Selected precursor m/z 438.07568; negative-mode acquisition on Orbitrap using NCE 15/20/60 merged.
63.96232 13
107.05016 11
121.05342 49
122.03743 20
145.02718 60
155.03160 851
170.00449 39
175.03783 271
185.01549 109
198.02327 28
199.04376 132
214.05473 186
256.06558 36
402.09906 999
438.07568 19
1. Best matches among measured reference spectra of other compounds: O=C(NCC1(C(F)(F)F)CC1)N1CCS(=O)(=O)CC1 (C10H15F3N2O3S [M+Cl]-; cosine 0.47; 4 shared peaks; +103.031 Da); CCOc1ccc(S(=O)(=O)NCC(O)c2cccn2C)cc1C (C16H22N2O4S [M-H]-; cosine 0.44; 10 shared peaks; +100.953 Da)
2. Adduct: [M+Cl]-
3. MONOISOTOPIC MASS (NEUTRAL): 403.1065
4. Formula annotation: C18H20F3NO4S
5. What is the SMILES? CCOc1ccc(S(=O)(=O)NCC(O)c2ccc(C(F)(F)F)cc2)cc1C
